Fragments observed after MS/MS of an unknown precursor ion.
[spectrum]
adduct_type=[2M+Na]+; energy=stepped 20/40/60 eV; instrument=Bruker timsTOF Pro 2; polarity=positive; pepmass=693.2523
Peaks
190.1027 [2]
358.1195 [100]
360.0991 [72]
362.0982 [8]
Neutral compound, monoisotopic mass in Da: 335.1304
Precursor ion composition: C32H42N6NaO6S2+
Can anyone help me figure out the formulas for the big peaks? 358.1195 C16H21N3NaO3S+
Which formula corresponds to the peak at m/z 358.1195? C16H21N3NaO3S+
Identify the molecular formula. C16H21N3O3S
Compute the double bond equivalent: 8
Groups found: amide; sulfonamide; benzene ring
Which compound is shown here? N-(4-ethyl-3-sulfamoylphenyl)-1-(propan-2-yl)-1H-pyrrole-2-carboxamide
Translate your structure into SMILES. CCc1ccc(NC(=O)c2cccn2C(C)C)cc1S(N)(=O)=O
